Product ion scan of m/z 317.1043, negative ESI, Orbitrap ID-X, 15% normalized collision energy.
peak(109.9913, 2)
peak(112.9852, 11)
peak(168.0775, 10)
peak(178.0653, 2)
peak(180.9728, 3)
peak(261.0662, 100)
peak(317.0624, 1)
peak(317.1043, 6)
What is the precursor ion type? [M-H]-
Give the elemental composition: C10H18N6O4S
Substructure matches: amide; sulfonamide; piperazine
What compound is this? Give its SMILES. Cn1cnn(CC(=O)N2CCN(S(=O)(=O)NC)CC2)c1=O
